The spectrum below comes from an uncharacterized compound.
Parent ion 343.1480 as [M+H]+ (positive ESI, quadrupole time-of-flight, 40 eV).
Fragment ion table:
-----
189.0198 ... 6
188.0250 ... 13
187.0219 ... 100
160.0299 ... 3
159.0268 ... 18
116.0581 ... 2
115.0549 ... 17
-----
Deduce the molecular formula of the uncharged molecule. C19H22N2O2S
Annotation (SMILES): CCNC(=O)C1CCN(C(=O)c2sccc2-c2ccccc2)CC1
Name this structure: N-ethyl-1-(3-phenylthiophene-2-carbonyl)piperidine-4-carboxamide
